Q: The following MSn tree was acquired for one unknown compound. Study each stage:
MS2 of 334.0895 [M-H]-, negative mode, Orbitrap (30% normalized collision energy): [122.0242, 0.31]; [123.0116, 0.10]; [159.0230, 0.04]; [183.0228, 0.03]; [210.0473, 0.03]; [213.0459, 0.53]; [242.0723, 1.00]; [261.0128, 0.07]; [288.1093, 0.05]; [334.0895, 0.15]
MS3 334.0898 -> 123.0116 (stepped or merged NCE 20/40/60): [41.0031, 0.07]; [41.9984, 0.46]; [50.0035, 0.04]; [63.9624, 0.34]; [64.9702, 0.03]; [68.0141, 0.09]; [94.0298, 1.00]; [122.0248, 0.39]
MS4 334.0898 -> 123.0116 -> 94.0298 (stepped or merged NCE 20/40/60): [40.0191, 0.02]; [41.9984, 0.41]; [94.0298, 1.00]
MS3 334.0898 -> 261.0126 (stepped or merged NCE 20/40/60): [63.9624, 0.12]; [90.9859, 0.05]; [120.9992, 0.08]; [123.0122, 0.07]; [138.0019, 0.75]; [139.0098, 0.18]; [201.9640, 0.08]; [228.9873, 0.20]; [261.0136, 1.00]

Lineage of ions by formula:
C12H20N3O4S2- -(C9H13N3OS)-> C3H7O3S-
C12H20N3O4S2- -(C3H9N2)-> C9H11NO4S2-
Best-fit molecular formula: C12H21N3O4S2
Name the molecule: 4-(2-methoxyethanesulfonamido)-N,N,N-trimethylbenzene-1-sulfonoimidamide
Proposed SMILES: COCCS(=O)(=O)Nc1ccc(S(=O)(=NC)N(C)C)cc1
